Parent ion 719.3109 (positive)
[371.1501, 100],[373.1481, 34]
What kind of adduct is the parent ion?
[2M+Na]+
Elemental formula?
C19H25ClN2O2
MS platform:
Bruker timsTOF Pro 2
Energy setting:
60 eV
Collision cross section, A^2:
258.7
